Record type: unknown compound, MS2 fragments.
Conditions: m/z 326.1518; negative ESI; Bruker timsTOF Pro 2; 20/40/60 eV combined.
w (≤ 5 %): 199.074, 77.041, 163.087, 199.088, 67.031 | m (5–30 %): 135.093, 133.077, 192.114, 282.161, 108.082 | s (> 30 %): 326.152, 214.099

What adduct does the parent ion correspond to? [M-H]-
Composition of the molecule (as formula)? C18H21N3O3
Compound: 4-{[1-(1-cyclopentyl-1H-pyrazol-3-yl)-N-methylformamido]methyl}benzoic acid
SMILES: CN(Cc1ccc(C(=O)O)cc1)C(=O)c1ccn(C2CCCC2)n1
